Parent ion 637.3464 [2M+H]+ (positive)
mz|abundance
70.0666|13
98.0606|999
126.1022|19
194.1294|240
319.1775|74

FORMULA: C16H22N4O3
FRAGMENTS: 319.1775 C16H23N4O3+; 194.1294 C10H16N3O+; 98.0606 C5H8NO+
RDBE: 8
SMILES: CN1C(=O)CCC1C(=O)N1CCC(c2noc(C3CC3)n2)CC1
NAME: 5-[4-(5-cyclopropyl-1,2,4-oxadiazol-3-yl)piperidine-1-carbonyl]-1-methylpyrrolidin-2-one
INSTRUMENT: Bruker timsTOF Pro 2
COLLISION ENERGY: 60 eV
CCS: 271.0
